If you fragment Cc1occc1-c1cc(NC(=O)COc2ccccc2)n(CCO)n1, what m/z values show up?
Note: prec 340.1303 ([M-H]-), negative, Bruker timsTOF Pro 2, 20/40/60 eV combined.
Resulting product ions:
INTENSE (30-100%)	340.130 [C18H18N3O4-], 93.035 [C6H5O-]
MODERATE (5-30%)	282.125 [C16H16N3O2-], 264.115 [C16H14N3O-], 151.040, 188.082 [C10H10N3O-], 207.078, 252.114 [C15H14N3O-]
FAINT (0-5%)	322.120 [C18H16N3O3-], 238.099 [C14H12N3O-], 75.010, 176.083 [C9H10N3O-], 162.068 [C8H8N3O-], 107.051 [C7H7O-], 161.060, 206.093 [C10H12N3O2-]
CCS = 186.9
